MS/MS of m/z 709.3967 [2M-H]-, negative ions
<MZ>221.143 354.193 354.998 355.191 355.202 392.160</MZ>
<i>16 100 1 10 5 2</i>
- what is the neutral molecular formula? C19H25N5O2
- What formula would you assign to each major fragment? 354.193 C19H24N5O2-, 221.143 C11H17N4O-
- Can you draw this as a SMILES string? COCc1n[nH]c(C2CN(C(=O)c3[nH]ccc3C3CC3)CC2C2CC2)n1
- Instrument: Bruker timsTOF Pro 2
- CE: stepped 20/40/60 eV
- CCS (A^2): 263.9
